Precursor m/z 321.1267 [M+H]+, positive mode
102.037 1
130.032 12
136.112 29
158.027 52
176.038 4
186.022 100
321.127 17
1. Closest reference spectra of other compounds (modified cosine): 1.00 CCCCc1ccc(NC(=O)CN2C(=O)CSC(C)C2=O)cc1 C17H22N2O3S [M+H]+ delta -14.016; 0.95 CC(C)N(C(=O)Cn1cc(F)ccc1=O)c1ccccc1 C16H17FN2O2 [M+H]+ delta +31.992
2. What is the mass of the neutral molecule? 320.1195
3. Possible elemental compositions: C16H20N2O3S (-0.1 ppm), C10H19F3N2O6 (-0.3 ppm), C14H22F2N2S2 (+0.6 ppm), C13H18F2N2O5 (+3.3 ppm); 29 CHNOPSFCl formulas within 5 ppm
4. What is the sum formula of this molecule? C16H20N2O3S
5. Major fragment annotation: 186.022 C7H8NO3S+; 158.027 C6H8NO2S+; 136.112 C9H14N+
6. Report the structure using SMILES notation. c1c(C)cc(C)c(NC(=O)CN2C(=O)CSC(C)C2=O)c1C
7. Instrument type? Orbitrap ID-X
8. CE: NCE 15%
